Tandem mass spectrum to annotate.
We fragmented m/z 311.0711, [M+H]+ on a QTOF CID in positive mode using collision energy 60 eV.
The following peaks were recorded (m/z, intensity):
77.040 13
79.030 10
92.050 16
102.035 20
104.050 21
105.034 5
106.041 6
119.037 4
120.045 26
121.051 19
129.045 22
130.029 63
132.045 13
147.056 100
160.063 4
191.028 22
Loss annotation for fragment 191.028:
C5H4N4
Formula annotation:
C14H10N6OS
SMILES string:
O=c1[nH]c(CSc2nc3ncccn3n2)nc2ccccc12
